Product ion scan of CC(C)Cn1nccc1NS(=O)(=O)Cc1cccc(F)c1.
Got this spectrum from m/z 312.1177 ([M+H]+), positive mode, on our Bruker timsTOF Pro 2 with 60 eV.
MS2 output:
MAJOR [above 30% of base peak]: 109.0452 [C7H6F+]
MODERATE [5-30%]: 83.0297,83.0483,96.0561 [C4H6N3+]
MINOR [below 5%]: 89.0392,130.0077
CCS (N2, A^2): 165.6
